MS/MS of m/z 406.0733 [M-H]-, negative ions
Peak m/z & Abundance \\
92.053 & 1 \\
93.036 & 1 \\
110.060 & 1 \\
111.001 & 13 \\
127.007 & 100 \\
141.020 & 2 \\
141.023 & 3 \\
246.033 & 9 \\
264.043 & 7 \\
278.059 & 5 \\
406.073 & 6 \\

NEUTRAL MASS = 407.0803
FORMULA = C19H19Cl2N3O3
FRAGMENTS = 278.059 C14H13ClNO3-, 264.043 C13H11ClNO3-, 246.033 C13H9ClNO2-, 141.023 C6H6ClN2-, 127.007 C5H4ClN2-, 111.001 C6H4Cl-
SMILES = COc1ccc(Cl)cc1C(=O)N1CCC(C(=O)Nc2ccc(Cl)cn2)CC1
NAME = 1-(5-chloro-2-methoxybenzoyl)-N-(5-chloropyridin-2-yl)piperidine-4-carboxamide
INSTRUMENT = Bruker timsTOF Pro 2
COLLISION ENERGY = 40 eV
CCS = 199.7
